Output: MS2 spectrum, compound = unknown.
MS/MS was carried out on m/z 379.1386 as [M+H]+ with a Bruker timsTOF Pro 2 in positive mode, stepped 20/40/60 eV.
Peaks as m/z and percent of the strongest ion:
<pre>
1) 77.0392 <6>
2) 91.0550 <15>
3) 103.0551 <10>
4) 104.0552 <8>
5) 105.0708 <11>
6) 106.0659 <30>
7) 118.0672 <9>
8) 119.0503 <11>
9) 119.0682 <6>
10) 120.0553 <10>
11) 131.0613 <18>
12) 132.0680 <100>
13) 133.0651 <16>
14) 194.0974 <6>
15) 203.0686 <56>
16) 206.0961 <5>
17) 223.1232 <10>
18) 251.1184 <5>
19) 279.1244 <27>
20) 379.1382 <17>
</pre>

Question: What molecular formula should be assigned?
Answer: C18H17F3N4O2
Question: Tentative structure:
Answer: O=C(Cn1nnc2ccccc21)NCc1ccc(COCC(F)(F)F)cc1
Question: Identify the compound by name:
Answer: 2-(1H-1,2,3-benzotriazol-1-yl)-N-({4-[(2,2,2-trifluoroethoxy)methyl]phenyl}methyl)acetamide
